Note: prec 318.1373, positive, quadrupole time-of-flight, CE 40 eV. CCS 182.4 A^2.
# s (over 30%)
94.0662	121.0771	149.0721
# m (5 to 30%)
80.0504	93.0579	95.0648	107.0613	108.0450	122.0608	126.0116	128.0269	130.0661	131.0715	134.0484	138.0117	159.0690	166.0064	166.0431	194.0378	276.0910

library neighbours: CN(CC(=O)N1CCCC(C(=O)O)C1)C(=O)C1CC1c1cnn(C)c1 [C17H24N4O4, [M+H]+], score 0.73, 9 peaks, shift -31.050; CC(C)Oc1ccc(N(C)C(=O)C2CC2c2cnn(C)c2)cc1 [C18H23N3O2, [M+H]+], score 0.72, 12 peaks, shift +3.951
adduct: [M+H]+
formula: C17H20ClN3O
smiles: CC(C)N(C(=O)C1CC1c1cnn(C)c1)c1ccc(Cl)cc1
